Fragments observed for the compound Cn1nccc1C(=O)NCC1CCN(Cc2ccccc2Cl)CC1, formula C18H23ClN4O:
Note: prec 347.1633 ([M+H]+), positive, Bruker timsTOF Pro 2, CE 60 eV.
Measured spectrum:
```text
- 89.0394 | 118 (C7H5+)
- 99.0002 | 68
- 109.0405 | 28 (C5H5N2O+)
- 125.0160 | 999 (C7H6Cl+)
```
Collision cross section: 181.9
